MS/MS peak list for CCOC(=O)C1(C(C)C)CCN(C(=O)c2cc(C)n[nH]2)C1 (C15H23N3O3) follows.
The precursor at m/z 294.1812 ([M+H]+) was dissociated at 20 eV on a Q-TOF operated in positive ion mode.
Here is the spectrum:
220.1453;100,
294.1819;79,
112.1125;23,
109.0400;17,
186.1498;3
